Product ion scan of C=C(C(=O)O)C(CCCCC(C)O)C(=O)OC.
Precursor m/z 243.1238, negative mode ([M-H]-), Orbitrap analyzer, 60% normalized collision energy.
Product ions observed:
+++ [over 30%]: [41.003 / 55.019 / 57.034 / 69.034 / 83.050 / 95.050 / 97.066 / 123.081]
++ [5 to 30%]: [43.019 / 67.019 / 71.050 / 81.034 / 94.042 / 107.050 / 121.066 / 138.032]
